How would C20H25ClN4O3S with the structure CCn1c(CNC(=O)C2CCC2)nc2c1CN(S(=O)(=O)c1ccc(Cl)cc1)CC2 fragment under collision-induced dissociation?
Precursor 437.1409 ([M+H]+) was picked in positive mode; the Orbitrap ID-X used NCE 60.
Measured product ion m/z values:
Mass:
55.054 123.091 133.063 134.071 135.091 146.071 161.095 162.102
RelativeIntensity:
0.020 0.024 0.083 0.030 0.027 0.038 0.262 1.000
